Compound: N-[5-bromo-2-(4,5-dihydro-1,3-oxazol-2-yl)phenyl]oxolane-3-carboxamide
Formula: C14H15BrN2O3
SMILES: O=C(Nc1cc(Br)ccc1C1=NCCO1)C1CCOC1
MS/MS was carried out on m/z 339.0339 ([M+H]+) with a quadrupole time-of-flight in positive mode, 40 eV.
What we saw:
m/z (Th)  Height    Annotation
-----------------------------
71.0495   56        C4H7O+
99.0443   62        C5H7O2+
118.0531  39
196.9709  1000      C7H6BrN2+
197.9543  108       C7H5BrNO+
240.9972  925       C9H10BrN2O+
321.0252  32        C14H14BrN2O2+
CCS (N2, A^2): 167.9
